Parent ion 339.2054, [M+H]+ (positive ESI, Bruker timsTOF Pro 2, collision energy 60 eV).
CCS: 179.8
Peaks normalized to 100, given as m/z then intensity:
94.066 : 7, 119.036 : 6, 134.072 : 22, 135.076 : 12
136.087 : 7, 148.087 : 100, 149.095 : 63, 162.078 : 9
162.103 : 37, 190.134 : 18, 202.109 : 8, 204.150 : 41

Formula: C17H22N8
Smiles: c1nc(N2CCCC(c3nnc4n3CCCCC4)C2)c2[nH]cnc2n1
